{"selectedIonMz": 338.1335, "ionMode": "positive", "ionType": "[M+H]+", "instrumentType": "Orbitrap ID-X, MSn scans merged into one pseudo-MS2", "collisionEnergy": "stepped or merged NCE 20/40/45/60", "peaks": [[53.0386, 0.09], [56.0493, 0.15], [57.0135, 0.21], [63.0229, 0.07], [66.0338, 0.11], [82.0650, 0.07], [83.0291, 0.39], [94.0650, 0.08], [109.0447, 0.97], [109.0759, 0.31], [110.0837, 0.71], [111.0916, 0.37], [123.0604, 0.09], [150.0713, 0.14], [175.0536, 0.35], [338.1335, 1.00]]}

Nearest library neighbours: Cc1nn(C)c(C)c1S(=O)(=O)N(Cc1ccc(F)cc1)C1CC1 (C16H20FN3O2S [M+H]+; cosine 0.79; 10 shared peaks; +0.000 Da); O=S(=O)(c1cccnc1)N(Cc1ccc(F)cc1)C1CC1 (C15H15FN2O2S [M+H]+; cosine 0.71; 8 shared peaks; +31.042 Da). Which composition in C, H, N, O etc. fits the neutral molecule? C16H20FN3O2S. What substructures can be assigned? sulfonamide; benzene ring; pyrazole; aryl fluoride. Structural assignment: n1(C)nc(C)c(S(=O)(=O)N(Cc2ccccc2F)C2CC2)c1C.
